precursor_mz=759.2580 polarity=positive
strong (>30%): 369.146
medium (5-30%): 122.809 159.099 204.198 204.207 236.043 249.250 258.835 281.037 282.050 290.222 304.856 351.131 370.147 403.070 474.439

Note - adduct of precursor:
[2M+Na]+
Which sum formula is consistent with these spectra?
C18H19F3N2O3
Formula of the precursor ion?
C36H38F6N4NaO6+
RDBE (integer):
9
Please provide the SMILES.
Cc1cc(CC(=O)N2CC(c3cccc(C(F)(F)F)c3)OCC2C)no1
Annotated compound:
2-(5-methyl-1,2-oxazol-3-yl)-1-{5-methyl-2-[3-(trifluoromethyl)phenyl]morpholin-4-yl}ethan-1-one
Instrument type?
Bruker timsTOF Pro 2
Collision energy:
stepped 20/40/60 eV
Collision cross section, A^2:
244.8
